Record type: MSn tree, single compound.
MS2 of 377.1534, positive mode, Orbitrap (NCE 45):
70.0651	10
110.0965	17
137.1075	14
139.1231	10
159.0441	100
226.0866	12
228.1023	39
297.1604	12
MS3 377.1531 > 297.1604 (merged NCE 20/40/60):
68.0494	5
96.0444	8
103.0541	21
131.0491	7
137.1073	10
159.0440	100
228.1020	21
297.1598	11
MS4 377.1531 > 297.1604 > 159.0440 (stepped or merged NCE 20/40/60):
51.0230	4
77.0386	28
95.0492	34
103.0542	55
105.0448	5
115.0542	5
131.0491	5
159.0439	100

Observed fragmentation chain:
C19H25N2O4S+ -(CH4O2S)-> C18H21N2O2+ -(C8H14N2)-> C10H7O2+
Note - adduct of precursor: [M+H]+
What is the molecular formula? C19H24N2O4S
Candidate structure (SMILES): c1(CS(C)(=O)=O)c(C(=O)N2CCC(N3CCCC3)C2)oc2ccccc12
